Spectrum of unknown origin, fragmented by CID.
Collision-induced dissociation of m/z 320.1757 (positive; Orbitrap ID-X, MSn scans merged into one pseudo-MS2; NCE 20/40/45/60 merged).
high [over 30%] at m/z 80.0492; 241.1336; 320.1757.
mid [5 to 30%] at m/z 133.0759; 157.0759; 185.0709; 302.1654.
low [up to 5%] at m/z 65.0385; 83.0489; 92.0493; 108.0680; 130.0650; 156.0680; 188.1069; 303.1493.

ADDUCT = [M+H]+
FORMULA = C20H21N3O
RDBE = 12
GROUPS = ketone, aniline nitrogen, benzene ring, pyridine
SMILES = CC1(C)CC(=O)C2=C(C1)Nc1ccccc1NC2c1ccccn1
